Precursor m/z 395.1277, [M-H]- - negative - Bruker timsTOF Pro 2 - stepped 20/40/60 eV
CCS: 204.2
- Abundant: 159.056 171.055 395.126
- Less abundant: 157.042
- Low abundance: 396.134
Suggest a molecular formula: C21H21ClN4O2
Fragment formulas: 171.055 C10H7N2O-, 159.056 C9H7N2O-
Give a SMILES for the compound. O=C1CN(CCc2nc3ccccc3c(=O)[nH]2)CCN1Cc1ccc(Cl)cc1
